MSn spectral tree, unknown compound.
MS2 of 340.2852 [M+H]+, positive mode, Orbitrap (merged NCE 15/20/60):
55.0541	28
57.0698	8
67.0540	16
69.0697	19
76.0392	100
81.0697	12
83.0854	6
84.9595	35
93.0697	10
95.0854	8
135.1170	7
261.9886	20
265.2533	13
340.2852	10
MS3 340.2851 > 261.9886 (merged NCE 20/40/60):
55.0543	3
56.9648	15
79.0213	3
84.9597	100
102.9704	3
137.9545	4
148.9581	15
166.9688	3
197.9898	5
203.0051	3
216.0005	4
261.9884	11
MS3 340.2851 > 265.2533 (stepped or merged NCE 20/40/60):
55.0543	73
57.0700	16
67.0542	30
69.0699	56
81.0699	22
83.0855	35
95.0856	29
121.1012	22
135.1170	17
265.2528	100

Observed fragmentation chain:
C20H38NO3+ -(C2H5NO2)-> C18H33O+
FORMULA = C20H37NO3
CLASS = Organic acids and derivatives > Carboxylic acids and derivatives > Amino acids, peptides, and analogues
NAME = N-oleoylglycine
SMILES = CCCCCCCCC=CCCCCCCCC(=O)NCC(=O)O
REPORTED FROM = Homo sapiens
